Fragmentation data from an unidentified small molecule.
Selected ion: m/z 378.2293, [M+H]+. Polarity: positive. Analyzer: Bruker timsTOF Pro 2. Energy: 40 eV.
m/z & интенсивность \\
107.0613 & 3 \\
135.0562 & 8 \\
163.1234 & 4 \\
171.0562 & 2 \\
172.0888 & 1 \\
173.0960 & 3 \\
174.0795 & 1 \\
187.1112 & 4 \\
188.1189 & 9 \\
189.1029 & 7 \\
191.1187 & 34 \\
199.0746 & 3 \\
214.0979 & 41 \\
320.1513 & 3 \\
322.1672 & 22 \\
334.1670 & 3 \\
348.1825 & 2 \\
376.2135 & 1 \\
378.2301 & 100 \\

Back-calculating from [M+H]+, 378.2293 - 1.0073 yields a neutral mass of 377.2220 Da.
How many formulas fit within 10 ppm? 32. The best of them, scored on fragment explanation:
C14H29ClFN9 +0.5 ppm, 89%
C22H27N5O +1.2 ppm, 91%
C19H28FN5O2 -1.8 ppm, 72%
C20H32N3O2P -3.2 ppm, 76%
Best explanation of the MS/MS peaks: C22H27N5O (+1.2 ppm, RDBE 12).
What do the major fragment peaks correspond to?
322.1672 C18H20N5O+, loss of butene (C4H8)
214.0979 C12H12N3O+, loss of C10H16N2
191.1187 C11H15N2O+, loss of C11H13N3
188.1189 C11H14N3+, loss of C11H14N2O
135.0562 C7H7N2O+, loss of C15H21N3
These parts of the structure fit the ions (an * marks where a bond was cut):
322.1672 *n1ncc(C(=O)Nc2ccc3nc(N(C)C)ccc3c2)c1C1CC1
214.0979 *C(=O)Nc1ccc2nc(N(C)C)ccc2c1
191.1187 *C(=O)c1cnn(CC(C)C)c1C1CC1
188.1189 *Nc1ccc2nc(N(C)C)ccc2c1
Solution: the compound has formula C22H27N5O and SMILES CC(C)Cn1ncc(C(=O)Nc2ccc3nc(N(C)C)ccc3c2)c1C1CC1.
